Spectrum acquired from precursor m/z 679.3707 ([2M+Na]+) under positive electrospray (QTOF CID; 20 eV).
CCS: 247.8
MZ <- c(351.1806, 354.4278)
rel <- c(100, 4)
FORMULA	C18H24N4O2
PRECURSOR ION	C36H48N8NaO4+
SMILES	CCOc1nc(C)ccc1C(=O)N1CCCC(c2nccn2C)C1
NAME	2-ethoxy-6-methyl-3-[3-(1-methyl-1H-imidazol-2-yl)piperidine-1-carbonyl]pyridine
